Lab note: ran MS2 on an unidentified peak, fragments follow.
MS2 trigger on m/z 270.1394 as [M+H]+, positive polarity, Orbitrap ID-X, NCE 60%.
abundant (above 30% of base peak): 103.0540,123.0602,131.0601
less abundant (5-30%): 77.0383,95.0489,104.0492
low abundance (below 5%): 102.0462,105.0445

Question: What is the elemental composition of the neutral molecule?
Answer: C16H16FN3
Question: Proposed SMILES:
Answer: CC(NCc1ccc2cn[nH]c2c1)c1ccccc1F
